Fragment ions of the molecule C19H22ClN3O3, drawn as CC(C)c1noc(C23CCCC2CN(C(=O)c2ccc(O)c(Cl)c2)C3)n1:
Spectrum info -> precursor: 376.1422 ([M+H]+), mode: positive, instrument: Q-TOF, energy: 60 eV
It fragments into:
154.991  100; 126.995  31; 110.097  6; 99.000  41; 91.018  3; 81.070  3; 72.984  5
CCS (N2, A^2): 187.6
